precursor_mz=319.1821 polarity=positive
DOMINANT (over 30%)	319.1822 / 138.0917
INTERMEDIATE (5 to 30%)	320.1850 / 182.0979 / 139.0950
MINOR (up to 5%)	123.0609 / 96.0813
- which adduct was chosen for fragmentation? [M+H]+
- Elemental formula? C18H23FN2O2
- Major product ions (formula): 182.0979 C10H13FNO+; 138.0917 C8H12NO+; 96.0813 C6H10N+
- Structure, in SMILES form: Cc1noc(C)c1C(C)(C)NC(=O)CC(C)c1ccc(F)cc1
- Record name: N-[2-(3,5-dimethyl-1,2-oxazol-4-yl)propan-2-yl]-3-(4-fluorophenyl)butanamide
- MS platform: Bruker timsTOF Pro 2
- Energy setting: 20 eV
- CCS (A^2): 171.2
